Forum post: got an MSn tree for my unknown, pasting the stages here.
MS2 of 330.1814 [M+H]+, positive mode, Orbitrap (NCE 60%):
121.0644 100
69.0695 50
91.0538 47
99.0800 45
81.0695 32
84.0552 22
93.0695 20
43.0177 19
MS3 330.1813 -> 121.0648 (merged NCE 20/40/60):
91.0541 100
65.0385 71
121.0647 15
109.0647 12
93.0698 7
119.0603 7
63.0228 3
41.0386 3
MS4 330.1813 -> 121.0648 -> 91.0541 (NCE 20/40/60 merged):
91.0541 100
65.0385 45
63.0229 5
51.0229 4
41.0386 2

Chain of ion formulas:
C18H24N3O3+ -(C10H15N3O2)-> C8H9O+ -(CH2O)-> C7H7+
formula	C18H23N3O3
smiles	COc1ccccc1CC(=O)Nc1cnn(CC2CCOCC2)c1
